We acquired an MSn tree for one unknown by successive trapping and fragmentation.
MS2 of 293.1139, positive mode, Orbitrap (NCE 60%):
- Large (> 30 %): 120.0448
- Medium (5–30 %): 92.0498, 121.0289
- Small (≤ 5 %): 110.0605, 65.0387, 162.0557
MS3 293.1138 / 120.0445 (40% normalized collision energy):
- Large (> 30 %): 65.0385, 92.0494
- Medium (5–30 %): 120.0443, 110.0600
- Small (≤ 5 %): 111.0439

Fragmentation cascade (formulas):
C14H17N2O5+, minus C7H11NO4 gives C7H6NO+
Adduct	[M+H]+
Formula	C14H16N2O5
Smiles	CC(=O)Nc1ccc(C(=O)N2CCOC(C(=O)O)C2)cc1
